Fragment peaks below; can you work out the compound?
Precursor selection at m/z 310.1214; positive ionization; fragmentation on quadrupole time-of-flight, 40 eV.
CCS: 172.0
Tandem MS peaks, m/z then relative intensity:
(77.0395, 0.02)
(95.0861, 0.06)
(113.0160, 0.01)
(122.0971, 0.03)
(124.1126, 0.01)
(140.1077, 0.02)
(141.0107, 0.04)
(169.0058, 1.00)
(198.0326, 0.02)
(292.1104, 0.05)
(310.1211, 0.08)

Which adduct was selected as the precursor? [M+H]+. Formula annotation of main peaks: 292.1104 C16H19ClNO2+, 169.0058 C8H6ClO2+, 141.0107 C7H6ClO+, 122.0971 C8H12N+, 95.0861 C7H11+. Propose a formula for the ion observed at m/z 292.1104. C16H19ClNO2+. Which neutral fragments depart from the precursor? H2O (water) to 292.1104. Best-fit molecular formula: C16H20ClNO3. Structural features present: carboxylic acid; alcohol; tertiary amine; benzene ring; pyrrolidine; aryl chloride. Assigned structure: OC1CCC2CN(Cc3cc(C(=O)O)ccc3Cl)CC2C1.
